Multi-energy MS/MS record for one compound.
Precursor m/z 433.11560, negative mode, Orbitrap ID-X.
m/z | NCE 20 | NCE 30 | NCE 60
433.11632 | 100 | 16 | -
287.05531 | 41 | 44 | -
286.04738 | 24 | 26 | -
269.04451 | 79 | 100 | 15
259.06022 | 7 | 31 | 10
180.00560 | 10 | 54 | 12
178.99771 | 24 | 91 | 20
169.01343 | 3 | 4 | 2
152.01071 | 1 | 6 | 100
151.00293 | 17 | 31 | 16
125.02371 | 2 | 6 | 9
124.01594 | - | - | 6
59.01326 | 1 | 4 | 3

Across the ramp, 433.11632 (C21H21O10-) is the base peak at the low end and 152.01071 (C7H4O4-) at the high end.
{"adduct": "[M-H]-", "formula": "C21H22O10", "smiles": "CC1OC(OC2C(=O)c3c(O)cc(O)cc3OC2c2ccc(O)cc2)C(O)C(O)C1O", "name": "Isoengeletin"}
